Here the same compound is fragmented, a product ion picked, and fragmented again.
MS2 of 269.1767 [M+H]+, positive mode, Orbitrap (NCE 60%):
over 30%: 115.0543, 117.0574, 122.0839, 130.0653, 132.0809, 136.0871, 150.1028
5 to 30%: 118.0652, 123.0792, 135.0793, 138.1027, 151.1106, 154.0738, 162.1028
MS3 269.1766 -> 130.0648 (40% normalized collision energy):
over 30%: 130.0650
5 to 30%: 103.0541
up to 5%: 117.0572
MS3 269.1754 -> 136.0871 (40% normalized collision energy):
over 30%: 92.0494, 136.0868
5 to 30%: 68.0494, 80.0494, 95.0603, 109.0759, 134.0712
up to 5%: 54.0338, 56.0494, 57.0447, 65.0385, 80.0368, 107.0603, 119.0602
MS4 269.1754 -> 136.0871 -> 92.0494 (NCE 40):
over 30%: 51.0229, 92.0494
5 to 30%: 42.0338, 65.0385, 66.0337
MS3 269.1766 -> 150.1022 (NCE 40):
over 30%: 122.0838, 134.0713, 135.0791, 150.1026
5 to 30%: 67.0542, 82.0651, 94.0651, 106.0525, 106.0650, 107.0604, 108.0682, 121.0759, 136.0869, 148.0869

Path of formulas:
C16H21N4+ -(C7H13N3)-> C9H8N+
C16H21N4+ -(C9H11N)-> C7H10N3+ -(CH4N2)-> C6H6N+
C16H21N4+ -(C8H9N)-> C8H12N3+
Empirical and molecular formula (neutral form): C16H20N4
Report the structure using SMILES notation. C1CC(c2cccnc2)N(c2cc(C(C)C)ncn2)C1
